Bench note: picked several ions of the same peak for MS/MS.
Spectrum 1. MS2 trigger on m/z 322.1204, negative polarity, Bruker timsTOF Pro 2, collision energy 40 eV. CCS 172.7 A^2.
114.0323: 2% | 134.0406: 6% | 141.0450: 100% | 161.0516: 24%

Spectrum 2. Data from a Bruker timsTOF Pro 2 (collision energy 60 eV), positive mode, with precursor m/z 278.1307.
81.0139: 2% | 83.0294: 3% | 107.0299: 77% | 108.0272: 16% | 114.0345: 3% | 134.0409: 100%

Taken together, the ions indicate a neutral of 277.1222 from 322.1204 as [M+HCOO]-; 277.1234 from 278.1307 as [M+H]+.
- Determine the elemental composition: C14H16FN3O2
- MS2 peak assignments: from the [M+H]+ precursor, 134.0409 C8H5FN+; 107.0299 C7H4F+
- Elucidated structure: C1(C(N)=O)C(C)OCCN1Cc1ccc(C#N)c(F)c1
- Name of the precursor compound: (2R,3S)-4-[(4-cyano-3-fluorophenyl)methyl]-2-methylmorpholine-3-carboxamide
